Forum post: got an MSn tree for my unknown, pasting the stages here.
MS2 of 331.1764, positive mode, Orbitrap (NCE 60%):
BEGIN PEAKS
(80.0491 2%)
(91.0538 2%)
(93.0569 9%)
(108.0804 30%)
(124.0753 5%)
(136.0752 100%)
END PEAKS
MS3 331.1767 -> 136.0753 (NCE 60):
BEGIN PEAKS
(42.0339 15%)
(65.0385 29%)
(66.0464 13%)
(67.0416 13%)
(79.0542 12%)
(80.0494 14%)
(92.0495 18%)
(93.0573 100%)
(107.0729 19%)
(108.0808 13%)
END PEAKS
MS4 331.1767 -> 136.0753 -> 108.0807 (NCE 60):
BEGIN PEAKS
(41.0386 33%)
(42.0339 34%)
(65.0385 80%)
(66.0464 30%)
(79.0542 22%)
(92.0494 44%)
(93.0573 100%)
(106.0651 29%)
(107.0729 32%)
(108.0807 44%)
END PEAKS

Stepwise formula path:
C17H23N4O3+ -(C9H13N3O2)-> C8H10NO+ -(CO)-> C7H10N+
adduct	[M+H]+
formula	C17H22N4O3
smiles	C(=O)(NCc1c(C)cc(C)[nH]c1=O)c1n[nH]c2c1CC(C)OC2C
